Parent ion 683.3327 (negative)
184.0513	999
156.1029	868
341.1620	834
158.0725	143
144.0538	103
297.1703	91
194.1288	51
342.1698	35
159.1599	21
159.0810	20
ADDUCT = [2M-H]-
FORMULA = C18H22N4O3
SMILES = n1c(-c2ccccc2)ncn1CC(=O)N1CCCC(CCC(=O)O)C1
INSTRUMENT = Bruker timsTOF Pro 2
COLLISION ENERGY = 60 eV
CCS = 259.7
